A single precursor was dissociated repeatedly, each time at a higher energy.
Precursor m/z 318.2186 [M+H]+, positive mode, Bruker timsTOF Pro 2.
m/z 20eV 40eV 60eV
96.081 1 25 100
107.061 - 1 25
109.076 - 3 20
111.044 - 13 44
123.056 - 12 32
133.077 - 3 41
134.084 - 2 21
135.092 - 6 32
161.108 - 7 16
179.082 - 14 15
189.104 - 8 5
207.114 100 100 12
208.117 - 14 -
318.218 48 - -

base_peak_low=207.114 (C11H15N2O2+); base_peak_high=96.081 (C6H10N+)
- What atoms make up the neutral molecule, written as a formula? C18H27N3O2
- In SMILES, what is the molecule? CCn1ccnc1C1OCCCC1C(=O)N1CCC(C)=C(C)C1
